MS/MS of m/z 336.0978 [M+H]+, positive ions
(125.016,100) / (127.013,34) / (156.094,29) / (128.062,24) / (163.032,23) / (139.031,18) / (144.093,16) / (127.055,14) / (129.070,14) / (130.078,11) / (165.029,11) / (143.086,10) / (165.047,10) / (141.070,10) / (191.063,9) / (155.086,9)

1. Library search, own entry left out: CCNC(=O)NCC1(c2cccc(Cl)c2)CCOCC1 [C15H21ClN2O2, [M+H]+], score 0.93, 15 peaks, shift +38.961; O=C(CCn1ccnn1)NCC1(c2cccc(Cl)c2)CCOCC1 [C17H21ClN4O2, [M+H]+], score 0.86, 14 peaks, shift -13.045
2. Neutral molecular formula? C15H17ClF3NO2
3. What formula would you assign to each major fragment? 156.094 C12H12+; 144.093 C11H12+; 139.031 C8H8Cl+; 128.062 C10H8+; 125.016 C7H6Cl+
4. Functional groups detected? amide; benzene ring; trifluoromethyl; aryl chloride
5. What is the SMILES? O=C(CC(F)(F)F)NCC1(c2ccccc2Cl)CCOCC1
6. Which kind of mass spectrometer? Bruker timsTOF Pro 2
7. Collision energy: 40 eV
8. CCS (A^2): 161.8
